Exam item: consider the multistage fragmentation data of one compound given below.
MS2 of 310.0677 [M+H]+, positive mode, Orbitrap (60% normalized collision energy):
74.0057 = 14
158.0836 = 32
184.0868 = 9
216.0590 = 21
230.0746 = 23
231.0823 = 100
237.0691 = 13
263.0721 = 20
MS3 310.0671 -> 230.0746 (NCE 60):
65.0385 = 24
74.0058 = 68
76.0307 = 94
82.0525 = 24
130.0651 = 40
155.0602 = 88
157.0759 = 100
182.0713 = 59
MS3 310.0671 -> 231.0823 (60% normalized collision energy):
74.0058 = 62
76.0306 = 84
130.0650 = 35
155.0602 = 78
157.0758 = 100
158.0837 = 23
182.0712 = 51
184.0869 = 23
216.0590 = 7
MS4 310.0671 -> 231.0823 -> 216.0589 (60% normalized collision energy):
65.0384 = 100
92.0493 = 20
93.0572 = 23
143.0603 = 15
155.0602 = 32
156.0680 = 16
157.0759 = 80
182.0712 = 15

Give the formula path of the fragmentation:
C13H16N3O2S2+ -(CH4O2S)-> C12H12N3S+
C13H16N3O2S2+ -(CH3O2S)-> C12H13N3S+ -(CH3)-> C11H10N3S+
FORMULA	C13H15N3O2S2
SMILES	c1(Nc2nc(SC)ncc2C)ccc(S(C)(=O)=O)cc1
